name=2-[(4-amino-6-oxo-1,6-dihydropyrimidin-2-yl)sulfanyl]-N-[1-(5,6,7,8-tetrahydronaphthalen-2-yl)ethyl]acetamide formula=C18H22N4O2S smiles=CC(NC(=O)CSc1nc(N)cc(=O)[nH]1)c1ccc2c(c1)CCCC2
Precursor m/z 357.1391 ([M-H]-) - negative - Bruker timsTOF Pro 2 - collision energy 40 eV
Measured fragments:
MZ: [65.9992, 72.9758, 83.0259, 108.0209, 110.0364, 125.0474, 126.0309, 142.0083, 156.0238, 199.1242, 268.1344, 283.1570]
rel_int: [15, 3, 5, 10, 17, 31, 11, 30, 42, 65, 3, 100]
ion: [null, "C2HOS-", null, "C4H2N3O-", "C4H4N3O-", null, null, "C4H4N3OS-", "C5H6N3OS-", null, null, null]
Collision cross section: 187.4
